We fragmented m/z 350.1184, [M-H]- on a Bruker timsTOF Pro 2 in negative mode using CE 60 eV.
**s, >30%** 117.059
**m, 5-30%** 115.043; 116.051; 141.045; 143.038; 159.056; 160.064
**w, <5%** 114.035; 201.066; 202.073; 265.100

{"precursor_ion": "C16H20N3O4S-", "fragments": "160.064 C9H8N2O-, 117.059 C8H7N-, 116.051 C8H6N-", "formula": "C16H21N3O4S", "smiles": "O=C1CC(c2ccc(NS(=O)(=O)N3CCCCC3)cc2)CC(=O)N1"}
